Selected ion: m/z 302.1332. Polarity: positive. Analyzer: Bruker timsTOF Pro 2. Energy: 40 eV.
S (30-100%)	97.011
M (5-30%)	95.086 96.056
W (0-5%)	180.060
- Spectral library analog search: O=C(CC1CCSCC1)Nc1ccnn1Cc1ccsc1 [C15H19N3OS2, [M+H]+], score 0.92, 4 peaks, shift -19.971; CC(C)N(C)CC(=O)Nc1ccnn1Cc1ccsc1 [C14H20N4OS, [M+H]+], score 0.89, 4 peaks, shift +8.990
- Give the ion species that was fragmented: [M+H]+
- Formula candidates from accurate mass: C16H19N3OS (+3.5 ppm), C14H21FNO3P (+5.4 ppm), C10H22Cl2FN5 (+7.6 ppm), C13H15N7O2 (-9.3 ppm); 31 CHNOPSFCl formulas within 10 ppm
- Molecular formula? C16H19N3OS
- Deduce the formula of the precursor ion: C16H20N3OS+
- Functional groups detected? amide; thiophene; pyrazole
- What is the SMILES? O=C(Nc1ccnn1Cc1ccsc1)C1CC2CCC1C2
